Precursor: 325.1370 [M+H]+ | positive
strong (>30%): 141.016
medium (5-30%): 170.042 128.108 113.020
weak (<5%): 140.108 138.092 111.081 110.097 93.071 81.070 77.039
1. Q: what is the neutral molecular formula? C16H18F2N2O3
2. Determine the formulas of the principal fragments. 141.016 C7H3F2O+, 128.108 C7H14NO+, 113.020 C6H3F2+
3. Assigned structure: O=C(NCC(=O)N1CC2(CCOCC2)C1)c1cc(F)cc(F)c1
4. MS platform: Bruker timsTOF Pro 2
5. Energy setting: 40 eV
